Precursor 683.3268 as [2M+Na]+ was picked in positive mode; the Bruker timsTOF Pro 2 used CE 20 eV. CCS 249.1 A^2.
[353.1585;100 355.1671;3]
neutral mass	330.1692
formula	C17H22N4O3
fragments	353.1585 C17H22N4NaO3+
rdbe	9
